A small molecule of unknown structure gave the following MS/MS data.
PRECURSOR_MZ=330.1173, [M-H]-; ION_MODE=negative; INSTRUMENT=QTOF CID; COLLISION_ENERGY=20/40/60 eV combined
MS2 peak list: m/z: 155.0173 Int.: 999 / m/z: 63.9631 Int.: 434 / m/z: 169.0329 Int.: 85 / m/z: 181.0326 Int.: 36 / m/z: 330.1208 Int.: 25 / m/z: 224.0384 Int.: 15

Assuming [M-H]-, subtracting the adduct gives 330.1173 + 1.0073 = 331.1246 Da for the neutral.
Entry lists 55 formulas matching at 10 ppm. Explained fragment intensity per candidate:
C18H21NO3S +1.1 ppm, 100%
C15H22FNO4S -2.4 ppm, 100%
C12H22N5O2PS +4.2 ppm, 99%
C11H18FN7O2S +5.8 ppm, 99%
Coverage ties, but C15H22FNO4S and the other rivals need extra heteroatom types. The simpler C18H21NO3S is right (+1.1 ppm; RDBE 9).
What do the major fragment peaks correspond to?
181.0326 C9H9O2S-, loss of C9H11NO
169.0329 C8H9O2S-, loss of C10H11NO
155.0173 C7H7O2S-, loss of C11H13NO
63.9631 O2S-, loss of C18H20NO
The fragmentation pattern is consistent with Cc1ccccc1CC(=O)NCCS(=O)(=O)Cc1ccccc1, formula C18H21NO3S.
